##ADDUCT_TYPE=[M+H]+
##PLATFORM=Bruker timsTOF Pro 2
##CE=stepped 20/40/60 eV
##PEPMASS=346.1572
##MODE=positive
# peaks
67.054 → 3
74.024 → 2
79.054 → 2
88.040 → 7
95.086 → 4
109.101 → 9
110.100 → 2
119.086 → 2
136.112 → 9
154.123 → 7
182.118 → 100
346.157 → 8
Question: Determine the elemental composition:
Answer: C18H20FN3O3
Question: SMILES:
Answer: O=C(O)C1CC2CCCCC2N1Cc1nc(-c2ccc(F)cc2)no1
